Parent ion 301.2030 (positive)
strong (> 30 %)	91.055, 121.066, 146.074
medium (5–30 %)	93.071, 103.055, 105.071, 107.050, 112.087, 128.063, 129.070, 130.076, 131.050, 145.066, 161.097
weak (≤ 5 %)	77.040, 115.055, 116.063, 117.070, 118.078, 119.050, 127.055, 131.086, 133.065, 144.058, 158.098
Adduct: [M+H]+
Neutral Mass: 300.1950
Candidate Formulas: C17H24N4O (+2.4 ppm), C15H29N2O2P (-3.1 ppm), C16H29ClN2O (-3.7 ppm), C17H32S2 (+3.9 ppm), C12H24F4N4 (+6.7 ppm); 11 CHNOPSFCl formulas within 10 ppm
Formula: C17H24N4O
Fragments: 161.097 C11H13O+, 146.074 C8H8N3+, 131.050 C9H7O+, 129.070 C10H9+, 128.063 C10H8+, 121.066 C8H9O+, 107.050 C7H7O+, 91.055 C7H7+
Diagnostic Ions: 91.055 = benzyl/tropylium
Rdbe: 8
Smiles: n1nc(CN2CCCC2c2ccccc2OC)n(C)c1CC
Instrument: Bruker timsTOF Pro 2
Collision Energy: 60 eV
Ccs: 170.1
